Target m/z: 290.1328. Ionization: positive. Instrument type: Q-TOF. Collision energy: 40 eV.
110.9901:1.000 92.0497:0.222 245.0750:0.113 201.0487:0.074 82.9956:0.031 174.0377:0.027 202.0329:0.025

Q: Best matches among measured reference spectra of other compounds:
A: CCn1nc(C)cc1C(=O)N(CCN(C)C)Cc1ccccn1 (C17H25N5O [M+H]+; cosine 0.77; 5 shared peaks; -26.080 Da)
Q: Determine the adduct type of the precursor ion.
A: [M+H]+
Q: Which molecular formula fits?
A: C15H19N3OS
Q: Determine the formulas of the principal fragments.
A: 245.0750 C13H13N2OS+, 201.0487 C11H9N2S+, 110.9901 C5H3OS+, 92.0497 C6H6N+, 82.9956 C4H3S+
Q: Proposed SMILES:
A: CN(C)CCN(Cc1ccccn1)C(=O)c1ccsc1
